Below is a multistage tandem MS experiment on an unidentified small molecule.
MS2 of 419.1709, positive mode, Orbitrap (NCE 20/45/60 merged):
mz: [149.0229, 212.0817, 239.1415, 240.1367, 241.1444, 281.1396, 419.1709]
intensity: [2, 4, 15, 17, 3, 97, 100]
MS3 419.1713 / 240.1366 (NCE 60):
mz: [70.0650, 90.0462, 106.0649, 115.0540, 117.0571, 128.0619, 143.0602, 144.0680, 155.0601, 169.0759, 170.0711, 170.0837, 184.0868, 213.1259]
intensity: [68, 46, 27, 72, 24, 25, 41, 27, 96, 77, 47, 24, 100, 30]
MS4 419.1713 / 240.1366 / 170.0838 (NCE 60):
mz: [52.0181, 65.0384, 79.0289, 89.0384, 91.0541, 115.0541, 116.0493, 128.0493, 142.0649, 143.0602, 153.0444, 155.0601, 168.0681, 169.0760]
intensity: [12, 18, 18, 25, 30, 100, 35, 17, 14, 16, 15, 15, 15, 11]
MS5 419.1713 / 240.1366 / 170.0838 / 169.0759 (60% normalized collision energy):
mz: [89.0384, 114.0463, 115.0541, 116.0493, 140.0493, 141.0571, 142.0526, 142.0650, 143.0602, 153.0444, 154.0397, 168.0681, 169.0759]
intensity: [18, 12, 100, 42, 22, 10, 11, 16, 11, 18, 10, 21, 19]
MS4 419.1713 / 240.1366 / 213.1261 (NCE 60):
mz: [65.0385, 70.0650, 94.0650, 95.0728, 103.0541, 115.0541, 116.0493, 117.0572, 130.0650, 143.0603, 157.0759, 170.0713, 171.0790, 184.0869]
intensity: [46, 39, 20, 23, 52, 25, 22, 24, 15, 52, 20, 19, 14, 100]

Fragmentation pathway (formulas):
C23H23N4O4+, minus C9H7O4 gives C14H16N4+, minus CHN gives C13H15N3+
Question: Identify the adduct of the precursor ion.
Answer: [M+H]+
Question: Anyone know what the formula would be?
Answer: C23H22N4O4
Question: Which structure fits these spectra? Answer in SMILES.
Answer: O=C(COc1ccc2c(c1)OCO2)Nc1ccc(-c2ccc(N3CCCC3)nn2)cc1
